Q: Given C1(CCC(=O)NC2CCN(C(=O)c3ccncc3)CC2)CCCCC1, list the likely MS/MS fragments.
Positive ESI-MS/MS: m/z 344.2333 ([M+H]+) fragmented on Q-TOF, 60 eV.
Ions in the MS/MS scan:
77.039 / 7 C6H5+
78.035 / 30 C5H4N+
79.042 / 39 C5H5N+
79.055 / 7 C6H7+
80.050 / 81 C5H6N+
82.066 / 11 C5H8N+
91.055 / 4 C7H7+
93.057 / 3 C6H7N+
93.071 / 10 C7H9+
94.066 / 5 C6H8N+
95.086 / 8 C7H11+
106.030 / 66 C6H4NO+
107.037 / 19 C6H5NO+
107.061 / 3 C6H7N2+
108.045 / 4 C6H6NO+
135.057 / 100 C7H7N2O+
189.104 / 15 C11H13N2O+
206.129 / 4 C11H16N3O+
CCS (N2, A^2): 197.6
